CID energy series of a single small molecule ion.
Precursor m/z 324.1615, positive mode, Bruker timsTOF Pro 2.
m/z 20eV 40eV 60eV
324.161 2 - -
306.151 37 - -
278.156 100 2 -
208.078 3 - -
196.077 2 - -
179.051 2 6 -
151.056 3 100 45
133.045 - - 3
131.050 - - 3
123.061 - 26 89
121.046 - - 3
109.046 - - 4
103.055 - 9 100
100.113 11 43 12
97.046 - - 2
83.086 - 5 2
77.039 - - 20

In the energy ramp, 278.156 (C16H21FNO2+) starts as the base peak and 103.055 (C8H7+) ends as it.
1. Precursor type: [M+H]+
2. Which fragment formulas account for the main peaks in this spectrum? 306.151 C17H21FNO3+; 278.156 C16H21FNO2+; 151.056 C9H8FO+; 123.061 C8H8F+; 103.055 C8H7+; 100.113 C6H14N+
3. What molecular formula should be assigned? C17H22FNO4
4. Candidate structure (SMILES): C(=O)(O)C(CC)(CC)CNC(=O)C1COc2cc(F)ccc2C1
